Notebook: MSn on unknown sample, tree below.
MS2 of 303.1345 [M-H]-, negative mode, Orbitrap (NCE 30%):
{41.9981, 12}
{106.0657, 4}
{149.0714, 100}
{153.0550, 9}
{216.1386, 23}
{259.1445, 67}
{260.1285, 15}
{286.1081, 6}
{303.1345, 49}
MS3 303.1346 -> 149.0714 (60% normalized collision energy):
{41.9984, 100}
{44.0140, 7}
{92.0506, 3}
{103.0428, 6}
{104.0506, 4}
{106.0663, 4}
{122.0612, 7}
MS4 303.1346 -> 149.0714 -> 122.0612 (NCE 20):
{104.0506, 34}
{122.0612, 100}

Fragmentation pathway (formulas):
C16H19N2O4- -(C8H10O3)-> C8H9N2O- -(CHN)-> C7H8NO-
{"formula": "C16H20N2O4", "smiles": "NC(=O)Cc1ccc(NC(=O)C2CCCC(C(=O)O)C2)cc1"}
